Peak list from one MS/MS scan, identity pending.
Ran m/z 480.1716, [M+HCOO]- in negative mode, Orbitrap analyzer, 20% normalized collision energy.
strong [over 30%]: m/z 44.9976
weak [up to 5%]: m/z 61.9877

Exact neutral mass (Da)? 435.1740
Which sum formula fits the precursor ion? C21H27FN5O5S-
Q: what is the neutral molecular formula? C20H26FN5O3S
Ring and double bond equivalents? 10
Structural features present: amide, aniline nitrogen, sulfonamide, benzene ring, piperidine, piperazine, imidazole
Canonical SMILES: Cn1cnc(S(=O)(=O)N2CCC(C(=O)N3CCN(c4ccc(F)cc4)CC3)CC2)c1
What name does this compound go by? 1-(4-FLUOROPHENYL)-4-{1-[(1-METHYL-1H-IMIDAZOL-4-YL)SULFONYL]PIPERIDINE-4-CARBONYL}PIPERAZINE
